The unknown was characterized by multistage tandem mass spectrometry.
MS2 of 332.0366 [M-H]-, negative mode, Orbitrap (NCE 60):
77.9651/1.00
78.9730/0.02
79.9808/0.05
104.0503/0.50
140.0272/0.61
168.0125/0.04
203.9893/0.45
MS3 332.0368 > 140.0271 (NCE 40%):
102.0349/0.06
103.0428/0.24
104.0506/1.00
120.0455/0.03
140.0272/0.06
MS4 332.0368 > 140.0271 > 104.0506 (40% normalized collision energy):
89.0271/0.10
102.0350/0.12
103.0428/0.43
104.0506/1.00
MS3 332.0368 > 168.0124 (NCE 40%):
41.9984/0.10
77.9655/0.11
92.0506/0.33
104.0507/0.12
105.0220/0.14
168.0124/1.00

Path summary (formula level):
C13H15ClNO5S- -(C6H9ClO3)-> C7H6NO2S-
FORMULA	C13H16ClNO5S
SMILES	Cc1ccc(Cl)c(S(=O)(=O)NC2(CC(=O)O)CCOC2)c1
